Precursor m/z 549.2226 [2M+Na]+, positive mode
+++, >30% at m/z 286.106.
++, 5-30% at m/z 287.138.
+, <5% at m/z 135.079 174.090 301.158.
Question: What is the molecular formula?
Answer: C14H17NO4
Question: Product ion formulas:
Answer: 286.106 C14H17NNaO4+; 174.090 C9H13NNaO+
Question: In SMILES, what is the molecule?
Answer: CCOc1ccccc1CNC(=O)C1(C(=O)O)CC1
Question: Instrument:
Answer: Bruker timsTOF Pro 2
Question: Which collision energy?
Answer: 20/40/60 eV combined
Question: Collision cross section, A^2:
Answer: 229.2
